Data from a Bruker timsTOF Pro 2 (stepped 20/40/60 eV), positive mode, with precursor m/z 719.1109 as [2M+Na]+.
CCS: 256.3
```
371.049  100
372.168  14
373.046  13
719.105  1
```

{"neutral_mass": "348.0602", "formula": "C16H16N2O3S2"}
